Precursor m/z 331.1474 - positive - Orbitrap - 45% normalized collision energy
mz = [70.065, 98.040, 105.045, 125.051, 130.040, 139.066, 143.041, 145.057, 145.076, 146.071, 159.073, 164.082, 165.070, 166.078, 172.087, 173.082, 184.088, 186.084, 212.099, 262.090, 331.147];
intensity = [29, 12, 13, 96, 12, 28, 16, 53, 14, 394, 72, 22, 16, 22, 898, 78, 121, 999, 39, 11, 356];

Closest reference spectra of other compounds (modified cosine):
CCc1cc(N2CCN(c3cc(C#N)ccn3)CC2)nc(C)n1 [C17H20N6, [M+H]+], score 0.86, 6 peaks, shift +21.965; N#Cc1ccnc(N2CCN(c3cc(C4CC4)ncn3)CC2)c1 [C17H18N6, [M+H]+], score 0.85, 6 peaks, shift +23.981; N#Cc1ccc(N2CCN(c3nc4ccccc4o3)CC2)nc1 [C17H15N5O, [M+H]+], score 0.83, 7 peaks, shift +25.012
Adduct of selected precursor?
[M+H]+
Possible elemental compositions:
C10H18N8O5 (+0.3 ppm), C16H16F2N6 (-1.0 ppm), C11H22N8S2 (-2.3 ppm); 28 CHNOPSFCl formulas within 5 ppm
Give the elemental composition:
C16H16F2N6
Which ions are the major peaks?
212.099 C10H12F2N3+; 186.084 C8H10F2N3+; 173.082 C9H9N4+; 172.087 C10H10N3+; 146.071 C8H8N3+; 145.057 C6H7F2N2+; 125.051 C6H6FN2+
Identify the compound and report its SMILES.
Cc1nc(C(F)F)cc(N2CCN(c3ncccc3C#N)CC2)n1
Proper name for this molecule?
2-{4-[6-(difluoromethyl)-2-methylpyrimidin-4-yl]piperazin-1-yl}pyridine-3-carbonitrile
